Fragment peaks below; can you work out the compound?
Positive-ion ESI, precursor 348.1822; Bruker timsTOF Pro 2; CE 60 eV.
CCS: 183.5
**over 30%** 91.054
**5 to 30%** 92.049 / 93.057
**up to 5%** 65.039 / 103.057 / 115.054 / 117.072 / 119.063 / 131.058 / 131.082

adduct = [M+H]+
formula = C20H21N5O
rdbe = 13
groups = amide, benzene ring, pyridine
smiles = O=C(NC(c1ccccc1)C1CCC1)c1cn(Cc2cccnc2)nn1
